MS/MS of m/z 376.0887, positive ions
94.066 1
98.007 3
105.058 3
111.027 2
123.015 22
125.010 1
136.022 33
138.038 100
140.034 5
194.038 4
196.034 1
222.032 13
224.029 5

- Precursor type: [M+H]+
- Molecule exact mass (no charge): 375.0808
- Which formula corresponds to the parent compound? C18H18ClN3O2S
- For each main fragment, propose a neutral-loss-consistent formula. 222.032 C11H9ClNO2+; 138.038 C7H8NS+; 136.022 C7H6NS+; 123.015 C6H5NS+; 98.007 C4H4NS+
- RDBE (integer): 11
- Key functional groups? amide; lactam; benzene ring; thiazole; aryl chloride
- Name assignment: 2-chloro-N-[cyclopropyl(1,3-thiazol-2-yl)methyl]-5-(2-oxopyrrolidin-1-yl)benzamide
- Annotated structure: C1(C(NC(=O)c2cc(N3CCCC3=O)ccc2Cl)c2nccs2)CC1
- Instrument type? Bruker timsTOF Pro 2
- Energy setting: 40 eV
- Collision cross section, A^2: 188.1
